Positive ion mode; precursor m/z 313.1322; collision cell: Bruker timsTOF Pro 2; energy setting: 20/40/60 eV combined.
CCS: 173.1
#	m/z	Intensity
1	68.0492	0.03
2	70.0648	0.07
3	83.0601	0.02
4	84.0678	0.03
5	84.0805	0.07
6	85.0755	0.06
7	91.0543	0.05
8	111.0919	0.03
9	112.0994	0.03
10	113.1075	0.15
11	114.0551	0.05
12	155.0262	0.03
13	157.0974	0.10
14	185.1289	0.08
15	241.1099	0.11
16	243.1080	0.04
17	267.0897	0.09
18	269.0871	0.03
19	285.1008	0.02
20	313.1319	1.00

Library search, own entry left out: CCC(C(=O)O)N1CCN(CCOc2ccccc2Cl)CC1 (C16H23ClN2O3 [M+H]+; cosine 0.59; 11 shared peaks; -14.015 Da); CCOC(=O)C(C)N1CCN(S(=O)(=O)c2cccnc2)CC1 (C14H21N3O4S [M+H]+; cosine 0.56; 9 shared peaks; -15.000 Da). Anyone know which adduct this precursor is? [M+H]+. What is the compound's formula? C15H21ClN2O3. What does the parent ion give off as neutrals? C2H6O (ethanol) to 267.0897. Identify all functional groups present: tertiary amine; carbamate; benzene ring; piperazine; aryl chloride. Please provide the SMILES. CCOC(=O)N1CCN(CCOc2ccccc2Cl)CC1. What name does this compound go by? ethyl 4-[2-(2-chlorophenoxy)ethyl]piperazine-1-carboxylate.
